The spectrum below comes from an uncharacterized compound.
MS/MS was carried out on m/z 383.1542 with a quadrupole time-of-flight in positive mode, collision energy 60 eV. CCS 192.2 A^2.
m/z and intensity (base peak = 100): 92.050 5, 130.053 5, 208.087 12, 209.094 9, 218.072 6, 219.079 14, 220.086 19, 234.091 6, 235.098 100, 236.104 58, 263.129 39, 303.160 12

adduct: [M+H]+
formula: C20H22N4O2S
groups: aniline nitrogen, benzene ring, pyrimidine
name: N1-cyclopentyl-N3-(6-methanesulfonylquinazolin-4-yl)benzene-1,3-diamine
smiles: CS(=O)(=O)c1ccc2ncnc(Nc3cccc(NC4CCCC4)c3)c2c1
